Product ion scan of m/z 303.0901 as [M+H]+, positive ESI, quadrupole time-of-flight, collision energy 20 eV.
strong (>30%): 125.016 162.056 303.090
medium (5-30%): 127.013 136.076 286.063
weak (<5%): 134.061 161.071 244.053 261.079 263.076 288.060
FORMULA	C16H15ClN2O2
SMILES	CC(=O)Nc1cccc(C(=O)NCc2cccc(Cl)c2)c1
